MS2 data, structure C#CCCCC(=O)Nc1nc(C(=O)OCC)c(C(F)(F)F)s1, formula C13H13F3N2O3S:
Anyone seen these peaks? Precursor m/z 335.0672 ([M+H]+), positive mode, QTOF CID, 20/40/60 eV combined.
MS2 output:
peaks = {194.9843: (100.0, "C5H2F3N2OS+"), 241.0259: (67.6, "C7H8F3N2O2S+"), 166.9894: (42.9, "C4H2F3N2S+"), 289.0257: (28.6, "C11H8F3N2O2S+"), 112.9674: 11.2, 139.9782: 9.8, 247.0161: (7.6, "C11H7N2O3S+"), 335.0679: (6.6, "C13H14F3N2O3S+"), 261.0311: (5.6, "C10H8F3N2OS+"), 235.0152: (5.0, "C8H6F3N2OS+"), 212.9941: (4.4, "C5H4F3N2O2S+"), 246.0200: (2.0, "C10H7F3NOS+")}
Collision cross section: 167.7
